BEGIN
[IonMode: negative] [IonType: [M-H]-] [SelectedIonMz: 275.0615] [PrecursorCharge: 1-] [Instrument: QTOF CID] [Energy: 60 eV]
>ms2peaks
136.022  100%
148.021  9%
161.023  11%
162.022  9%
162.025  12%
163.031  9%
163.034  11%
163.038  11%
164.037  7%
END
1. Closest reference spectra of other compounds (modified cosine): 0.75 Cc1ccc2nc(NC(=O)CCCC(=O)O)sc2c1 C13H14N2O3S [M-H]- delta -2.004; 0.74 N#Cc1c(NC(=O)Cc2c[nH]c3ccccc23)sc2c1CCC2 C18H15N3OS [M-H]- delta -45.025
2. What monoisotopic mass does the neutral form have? 276.0681
3. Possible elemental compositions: C12H18ClO3P (+2.1 ppm), C6H11F3N4O5 (+2.3 ppm), C12H12N4O2S (+2.5 ppm), C8H12N4O7 (-6.6 ppm), C8H18ClFN2O3S (-8.3 ppm); 41 CHNOPSFCl formulas within 10 ppm
4. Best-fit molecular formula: C12H12N4O2S
5. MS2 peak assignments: 163.034 C8H7N2S-, 162.025 C8H6N2S-, 148.021 C8H6NS-, 136.022 C7H6NS-
6. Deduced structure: Cc1ccc2nc(NC(=O)C3CNC(=O)N3)sc2c1
